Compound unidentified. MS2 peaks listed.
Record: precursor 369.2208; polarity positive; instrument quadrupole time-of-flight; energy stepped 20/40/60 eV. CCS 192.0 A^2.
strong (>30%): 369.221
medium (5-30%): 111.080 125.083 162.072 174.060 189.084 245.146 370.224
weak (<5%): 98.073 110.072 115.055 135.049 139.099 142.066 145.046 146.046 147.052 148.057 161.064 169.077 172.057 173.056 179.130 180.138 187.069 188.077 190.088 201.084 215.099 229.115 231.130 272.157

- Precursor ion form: [M+H]+
- Candidate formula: C20H25FN6
- Output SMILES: CCc1nc(CN2Cc3cnn(-c4ccc(F)cc4)c3CC(C)(C)C2)n[nH]1
